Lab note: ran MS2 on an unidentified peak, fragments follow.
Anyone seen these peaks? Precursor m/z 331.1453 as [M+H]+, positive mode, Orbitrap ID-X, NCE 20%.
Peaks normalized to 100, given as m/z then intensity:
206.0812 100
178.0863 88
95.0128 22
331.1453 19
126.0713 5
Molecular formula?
C18H19FN2O3
Molecular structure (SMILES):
CN(C(=O)C1CCN(C(=O)c2ccoc2)CC1)c1ccccc1F
